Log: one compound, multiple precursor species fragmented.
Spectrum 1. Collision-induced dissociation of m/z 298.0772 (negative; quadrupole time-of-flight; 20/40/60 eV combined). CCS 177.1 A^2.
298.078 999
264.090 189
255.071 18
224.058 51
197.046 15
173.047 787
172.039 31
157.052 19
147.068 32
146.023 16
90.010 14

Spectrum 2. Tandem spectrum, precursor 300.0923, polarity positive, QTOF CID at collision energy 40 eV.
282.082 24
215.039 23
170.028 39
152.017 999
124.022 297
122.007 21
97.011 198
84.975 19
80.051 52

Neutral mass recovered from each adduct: 299.0845 from 298.0772 as [M-H]-; 299.0850 from 300.0923 as [M+H]+.
1. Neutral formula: C14H13N5OS
2. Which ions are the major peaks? from the [M+H]+ precursor, 152.017 C7H6NOS+, 124.022 C6H6NS+
3. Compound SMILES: N#Cc1c(C2CC2)n[nH]c1NC(=O)c1csc(C2CC2)n1
